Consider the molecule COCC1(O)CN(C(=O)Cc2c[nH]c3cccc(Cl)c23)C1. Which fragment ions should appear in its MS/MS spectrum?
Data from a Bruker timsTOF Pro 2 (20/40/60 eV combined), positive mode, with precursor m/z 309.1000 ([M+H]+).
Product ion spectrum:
masses <- c(71.049, 100.076, 118.087, 128.050, 129.057, 164.027, 309.101)
heights <- c(105, 53, 647, 155, 109, 1000, 476)
CCS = 167.2
